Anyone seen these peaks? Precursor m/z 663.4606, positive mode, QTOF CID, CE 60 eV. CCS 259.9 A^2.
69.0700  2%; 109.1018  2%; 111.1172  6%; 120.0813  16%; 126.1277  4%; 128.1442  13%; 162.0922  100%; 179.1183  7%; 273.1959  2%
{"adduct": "[2M+H]+", "formula": "C19H29N3O2", "groups": "amide, urea, benzene ring", "smiles": "CC(=O)NCc1cccc(CNC(=O)NCC2CCC(C)CC2)c1", "name": "N-({3-[({[(4-methylcyclohexyl)methyl]carbamoyl}amino)methyl]phenyl}methyl)acetamide"}
